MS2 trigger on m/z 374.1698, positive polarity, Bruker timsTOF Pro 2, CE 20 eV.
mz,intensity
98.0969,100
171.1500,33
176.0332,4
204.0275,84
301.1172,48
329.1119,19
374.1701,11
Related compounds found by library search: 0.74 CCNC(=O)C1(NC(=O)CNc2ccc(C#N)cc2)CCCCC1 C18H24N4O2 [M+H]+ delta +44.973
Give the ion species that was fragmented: [M+H]+
Which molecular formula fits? C17H22F3N3O3
Which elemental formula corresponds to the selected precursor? C17H23F3N3O3+
Fragment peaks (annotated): 329.1119 C15H16F3N2O3+; 301.1172 C14H16F3N2O2+; 204.0275 C8H5F3NO2+; 171.1500 C9H19N2O+; 98.0969 C6H12N+
Resolved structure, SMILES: CCNC(=O)C1(NC(=O)Cn2cccc(C(F)(F)F)c2=O)CCCCC1
Putative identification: N-ethyl-1-{2-[2-oxo-3-(trifluoromethyl)-1,2-dihydropyridin-1-yl]acetamido}cyclohexane-1-carboxamide
